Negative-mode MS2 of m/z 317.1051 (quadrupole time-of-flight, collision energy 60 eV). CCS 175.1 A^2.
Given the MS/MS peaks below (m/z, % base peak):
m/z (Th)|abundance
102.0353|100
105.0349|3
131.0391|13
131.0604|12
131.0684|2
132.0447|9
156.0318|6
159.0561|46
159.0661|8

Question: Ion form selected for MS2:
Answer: [M-H]-
Question: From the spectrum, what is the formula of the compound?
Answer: C18H14N4O2
Question: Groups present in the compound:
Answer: amide, nitrile, benzene ring
Question: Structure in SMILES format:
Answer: n1[nH]c(=O)c2ccccc2c1CC(=O)Nc1cc(C#N)ccc1C
